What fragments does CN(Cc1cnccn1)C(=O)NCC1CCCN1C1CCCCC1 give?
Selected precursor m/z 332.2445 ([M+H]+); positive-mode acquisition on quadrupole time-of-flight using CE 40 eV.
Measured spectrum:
large [over 30%]: m/z 209.166; 127.088
medium [5 to 30%]: m/z 124.088; 84.082; 83.086
small [up to 5%]: m/z 166.160; 99.092; 93.046
Ion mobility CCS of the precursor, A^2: 180.8
